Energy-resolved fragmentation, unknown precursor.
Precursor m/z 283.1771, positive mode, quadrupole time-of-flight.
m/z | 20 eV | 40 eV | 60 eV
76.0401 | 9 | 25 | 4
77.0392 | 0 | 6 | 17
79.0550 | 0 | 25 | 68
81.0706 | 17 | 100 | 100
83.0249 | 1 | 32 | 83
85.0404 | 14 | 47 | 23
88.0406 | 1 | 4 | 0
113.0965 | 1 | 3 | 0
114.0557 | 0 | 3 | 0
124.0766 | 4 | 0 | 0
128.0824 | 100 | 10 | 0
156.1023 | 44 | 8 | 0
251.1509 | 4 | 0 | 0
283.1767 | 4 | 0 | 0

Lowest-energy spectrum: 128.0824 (C5H10N3O+) on top. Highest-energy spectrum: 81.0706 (C6H9+) on top.
Adduct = [M+H]+
Formula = C13H22N4O3
Smiles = COC1CCCC(NC(=O)N(C)Cc2nc(C)no2)C1
